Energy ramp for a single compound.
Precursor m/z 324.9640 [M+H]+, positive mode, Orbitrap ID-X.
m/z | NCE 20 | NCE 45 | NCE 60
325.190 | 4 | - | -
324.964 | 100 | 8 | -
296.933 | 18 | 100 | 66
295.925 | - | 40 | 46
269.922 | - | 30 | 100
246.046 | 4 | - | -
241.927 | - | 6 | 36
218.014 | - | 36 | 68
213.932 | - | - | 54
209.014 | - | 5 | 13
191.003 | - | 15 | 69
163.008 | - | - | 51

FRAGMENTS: 296.933 C10H6BrN2O2S+; 295.925 C10H5BrN2O2S+; 218.014 C10H6N2O2S+
FORMULA: C12H9BrN2O2S
SMILES: CCOc1c(Br)ccc2c1sc1nc[nH]c(=O)c12
NAME: 7-bromo-8-ethoxy[1]benzothieno[2,3-d]pyrimidin-4(3H)-one
